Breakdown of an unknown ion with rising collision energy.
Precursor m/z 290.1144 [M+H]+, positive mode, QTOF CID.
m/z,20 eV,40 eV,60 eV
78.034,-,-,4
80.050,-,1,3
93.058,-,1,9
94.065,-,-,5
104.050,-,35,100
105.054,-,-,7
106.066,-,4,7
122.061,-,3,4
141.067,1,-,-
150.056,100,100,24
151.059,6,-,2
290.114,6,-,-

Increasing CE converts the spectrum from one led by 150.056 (C8H8NO2+) to one led by 104.050 (C7H6N+).
fragments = 150.056 C8H8NO2+, 104.050 C7H6N+
formula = C14H15N3O4
smiles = Cc1noc(C)c1C(=O)NC(Cc1ccncc1)C(=O)O
